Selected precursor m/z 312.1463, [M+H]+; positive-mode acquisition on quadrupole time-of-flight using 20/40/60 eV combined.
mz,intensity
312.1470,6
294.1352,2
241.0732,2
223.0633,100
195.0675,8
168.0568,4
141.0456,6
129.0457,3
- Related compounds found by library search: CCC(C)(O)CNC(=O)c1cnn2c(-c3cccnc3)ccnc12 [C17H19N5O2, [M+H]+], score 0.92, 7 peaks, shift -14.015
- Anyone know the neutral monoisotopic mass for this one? 311.1382
- Possible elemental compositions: C11H20F3N5S (-0.4 ppm), C8H19ClFN9O (+1.6 ppm), C16H17N5O2 (+2.6 ppm), C15H21NO6 (+6.9 ppm); 28 CHNOPSFCl formulas within 10 ppm
- Neutral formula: C16H17N5O2
- Top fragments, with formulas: 223.0633 C12H7N4O+; 195.0675 C11H7N4+
- Identify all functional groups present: amide, alcohol, pyridine, pyrazole, pyrimidine
- Structure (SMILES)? CC(CCO)NC(=O)c1cnn2c(-c3cccnc3)ccnc12
